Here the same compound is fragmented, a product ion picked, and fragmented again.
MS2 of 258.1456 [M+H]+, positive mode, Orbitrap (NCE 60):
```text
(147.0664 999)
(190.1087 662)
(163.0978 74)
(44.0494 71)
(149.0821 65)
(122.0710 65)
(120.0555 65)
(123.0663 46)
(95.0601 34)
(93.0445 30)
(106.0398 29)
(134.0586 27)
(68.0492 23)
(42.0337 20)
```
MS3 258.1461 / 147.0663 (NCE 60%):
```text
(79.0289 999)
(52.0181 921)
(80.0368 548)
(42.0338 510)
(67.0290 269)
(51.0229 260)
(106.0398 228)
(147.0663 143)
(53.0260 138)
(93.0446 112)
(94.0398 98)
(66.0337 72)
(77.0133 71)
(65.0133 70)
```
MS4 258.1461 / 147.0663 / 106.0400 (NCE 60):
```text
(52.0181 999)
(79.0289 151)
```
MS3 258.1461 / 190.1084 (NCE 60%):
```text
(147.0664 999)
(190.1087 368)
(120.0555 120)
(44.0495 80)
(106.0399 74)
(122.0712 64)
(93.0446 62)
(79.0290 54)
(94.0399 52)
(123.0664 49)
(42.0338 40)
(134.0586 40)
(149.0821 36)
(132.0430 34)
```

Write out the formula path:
C12H16N7+, minus C5H9N3 gives C7H7N4+, minus C2H3N gives C5H4N3+
C12H16N7+, minus C3H4N2 gives C9H12N5+
1. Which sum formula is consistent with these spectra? C12H15N7
2. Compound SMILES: Cc1nc(NCCn2cccn2)c2cnn(C)c2n1
